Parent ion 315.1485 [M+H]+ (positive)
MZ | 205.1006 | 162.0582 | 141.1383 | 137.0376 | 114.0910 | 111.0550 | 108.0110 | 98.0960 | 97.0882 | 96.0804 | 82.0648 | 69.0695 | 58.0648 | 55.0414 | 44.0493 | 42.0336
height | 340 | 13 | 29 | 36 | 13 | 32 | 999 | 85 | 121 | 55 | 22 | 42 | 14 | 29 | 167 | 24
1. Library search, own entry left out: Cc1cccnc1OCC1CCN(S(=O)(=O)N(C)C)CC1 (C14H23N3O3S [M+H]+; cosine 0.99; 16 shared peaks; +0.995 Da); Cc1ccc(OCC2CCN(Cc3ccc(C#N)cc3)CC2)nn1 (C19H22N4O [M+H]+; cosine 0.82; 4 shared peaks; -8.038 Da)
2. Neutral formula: C13H22N4O3S
3. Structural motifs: sulfonamide, piperidine
4. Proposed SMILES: Cc1ccc(OCC2CCN(S(=O)(=O)N(C)C)CC2)nn1
5. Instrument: Orbitrap ID-X
6. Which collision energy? NCE 60
